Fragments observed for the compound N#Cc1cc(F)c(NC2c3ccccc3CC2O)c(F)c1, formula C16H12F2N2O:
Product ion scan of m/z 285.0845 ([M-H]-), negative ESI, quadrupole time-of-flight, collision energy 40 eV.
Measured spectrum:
+++ (above 30% of base peak)	150.023 / 153.027
++ (5-30%)	118.010 / 138.016 / 133.021 / 217.077 / 100.019
+ (below 5%)	120.025
